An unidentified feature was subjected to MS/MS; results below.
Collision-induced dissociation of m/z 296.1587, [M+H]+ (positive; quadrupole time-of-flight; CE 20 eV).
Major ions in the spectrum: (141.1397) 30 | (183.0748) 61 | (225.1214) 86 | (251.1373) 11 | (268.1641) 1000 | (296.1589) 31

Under [M+H]+, neutral M equals 296.1587 - 1.0073 = 295.1514 Da.
17 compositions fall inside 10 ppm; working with C12H20F3N3O2 (+2.2 ppm; RDBE 3).
Sub-formulas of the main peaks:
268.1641 C11H21F3N3O+, loss of carbon monoxide (CO)
225.1214 C9H16F3N2O+, loss of C3H5NO
183.0748 C6H10F3N2O+, loss of C6H11NO
141.1397 C8H17N2+, loss of C4H4F3NO2
These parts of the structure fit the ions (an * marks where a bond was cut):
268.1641 *NCCN(CC(=O)NCC(F)(F)F)C(*)CC(C)C
225.1214 *C(CC(C)C)N(*)CC(=O)NCC(F)(F)F
183.0748 *CCN(*)CC(=O)NCC(F)(F)F
Final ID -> CC(C)CC1C(=O)NCCN1CC(=O)NCC(F)(F)F | C12H20F3N3O2
